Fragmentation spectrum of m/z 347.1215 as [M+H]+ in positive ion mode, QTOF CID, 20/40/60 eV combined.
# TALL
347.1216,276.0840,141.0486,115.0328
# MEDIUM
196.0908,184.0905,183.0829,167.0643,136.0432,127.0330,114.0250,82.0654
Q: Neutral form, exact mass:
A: 346.1133
Q: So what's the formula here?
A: C13H22N4O3S2
Q: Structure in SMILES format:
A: Cc1csc(N2CCN(CCS(=O)(=O)CCC(N)=O)CC2)n1
Q: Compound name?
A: 3-{2-[4-(4-methyl-1,3-thiazol-2-yl)piperazin-1-yl]ethanesulfonyl}propanamide
